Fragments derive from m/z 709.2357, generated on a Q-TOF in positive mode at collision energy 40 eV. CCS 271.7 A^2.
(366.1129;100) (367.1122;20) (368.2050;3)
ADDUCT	[2M+Na]+
NEUTRAL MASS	343.1220
FORMULA	C19H18FNO4
PRECURSOR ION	C38H36F2N2NaO8+
